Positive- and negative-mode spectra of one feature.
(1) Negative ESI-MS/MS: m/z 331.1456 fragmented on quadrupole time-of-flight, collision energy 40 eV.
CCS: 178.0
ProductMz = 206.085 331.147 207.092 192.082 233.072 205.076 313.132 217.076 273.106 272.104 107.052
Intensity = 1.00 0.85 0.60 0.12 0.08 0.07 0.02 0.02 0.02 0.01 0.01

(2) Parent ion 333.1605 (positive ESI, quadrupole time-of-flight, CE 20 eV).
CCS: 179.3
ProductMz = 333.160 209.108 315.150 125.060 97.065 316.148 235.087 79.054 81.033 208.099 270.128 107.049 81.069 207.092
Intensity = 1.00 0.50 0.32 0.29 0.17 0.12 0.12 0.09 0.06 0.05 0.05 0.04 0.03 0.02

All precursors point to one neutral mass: 332.1529 from 331.1456 as [M-H]-; 332.1532 from 333.1605 as [M+H]+.
formula: C21H20N2O2
fragments: from the [M-H]- precursor, 233.072 C15H9N2O-; 207.092 C14H11N2-; 206.085 C14H10N2-; 205.076 C14H9N2-; 192.082 C14H10N-
smiles: O=C(Nc1c(-c2ccccc2)[nH]c2ccccc12)C1CC2CCC1O2
name: rac-(1R,2S,4S)-N-(2-phenyl-1H-indol-3-yl)-7-oxabicyclo[2.2.1]heptane-2-carboxamide
